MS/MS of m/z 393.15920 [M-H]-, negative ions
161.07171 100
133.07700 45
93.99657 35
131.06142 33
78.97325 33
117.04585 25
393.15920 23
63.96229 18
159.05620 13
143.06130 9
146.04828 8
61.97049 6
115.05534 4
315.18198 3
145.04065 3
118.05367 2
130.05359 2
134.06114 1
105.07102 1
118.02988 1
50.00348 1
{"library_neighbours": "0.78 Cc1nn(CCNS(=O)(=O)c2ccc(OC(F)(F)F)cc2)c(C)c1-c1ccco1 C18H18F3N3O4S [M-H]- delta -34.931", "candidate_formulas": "C13H27ClN8O2S (-0.4 ppm), C18H26N4O4S (-2.5 ppm), C16H20F2N8O2 (-3.2 ppm), C15H28Cl2N6O2 (+3.5 ppm), C18H32ClFN2S2 (-3.7 ppm); 57 CHNOPSFCl formulas within 5 ppm", "formula": "C18H26N4O4S", "groups": "amide; sulfonamide; piperidine; furan; pyrazole", "smiles": "N(CCn1nc(C)c(-c2ccco2)c1C)C(=O)C1CCN(S(C)(=O)=O)CC1", "instrument": "Orbitrap ID-X, MSn scans merged into one pseudo-MS2", "collision_energy": "NCE 20/30/40/60 merged"}
